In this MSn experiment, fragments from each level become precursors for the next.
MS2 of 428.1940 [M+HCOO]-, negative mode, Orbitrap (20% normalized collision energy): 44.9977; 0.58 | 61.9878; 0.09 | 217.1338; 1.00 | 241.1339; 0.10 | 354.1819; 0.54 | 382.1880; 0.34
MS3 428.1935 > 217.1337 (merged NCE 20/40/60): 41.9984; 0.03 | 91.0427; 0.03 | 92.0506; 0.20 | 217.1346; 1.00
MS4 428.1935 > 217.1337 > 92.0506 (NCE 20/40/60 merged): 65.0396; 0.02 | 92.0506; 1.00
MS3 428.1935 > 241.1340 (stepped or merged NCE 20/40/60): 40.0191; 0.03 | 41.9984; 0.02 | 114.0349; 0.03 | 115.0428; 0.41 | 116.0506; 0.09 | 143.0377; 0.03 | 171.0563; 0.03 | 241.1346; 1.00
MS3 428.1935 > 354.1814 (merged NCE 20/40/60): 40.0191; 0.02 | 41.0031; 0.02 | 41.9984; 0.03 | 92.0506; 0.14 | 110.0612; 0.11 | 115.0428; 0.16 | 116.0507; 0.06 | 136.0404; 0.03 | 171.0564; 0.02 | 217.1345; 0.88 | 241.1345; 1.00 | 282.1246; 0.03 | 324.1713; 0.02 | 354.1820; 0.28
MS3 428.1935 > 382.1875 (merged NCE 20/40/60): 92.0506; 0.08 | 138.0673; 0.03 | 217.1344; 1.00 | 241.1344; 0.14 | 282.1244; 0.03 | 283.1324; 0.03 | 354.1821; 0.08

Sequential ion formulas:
C21H26N5O5- -(C8H9N3O4)-> C13H17N2O- -(C7H11NO)-> C6H6N-
C21H26N5O5- -(CH2O2)-> C20H24N5O3-
- Empirical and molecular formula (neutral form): C20H25N5O3
- Molecular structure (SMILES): O=C(Nc1ccc(C(=O)N2CCCCCC2)cc1)c1cn(C2CCOC2)nn1
